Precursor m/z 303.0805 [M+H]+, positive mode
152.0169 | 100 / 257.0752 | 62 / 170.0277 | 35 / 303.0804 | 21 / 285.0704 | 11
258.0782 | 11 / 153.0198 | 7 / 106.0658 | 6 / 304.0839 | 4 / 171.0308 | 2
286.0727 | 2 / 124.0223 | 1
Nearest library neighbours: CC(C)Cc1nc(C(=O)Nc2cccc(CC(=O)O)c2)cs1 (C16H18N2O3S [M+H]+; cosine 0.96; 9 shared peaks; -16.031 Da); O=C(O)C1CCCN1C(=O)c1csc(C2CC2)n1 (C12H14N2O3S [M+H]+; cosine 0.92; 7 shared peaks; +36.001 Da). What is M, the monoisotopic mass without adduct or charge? 302.0725. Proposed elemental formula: C15H14N2O3S. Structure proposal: OC(=O)Cc1cccc(NC(=O)c2csc(C3CC3)n2)c1. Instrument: Bruker timsTOF Pro 2. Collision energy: 20 eV. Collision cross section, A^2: 168.0.
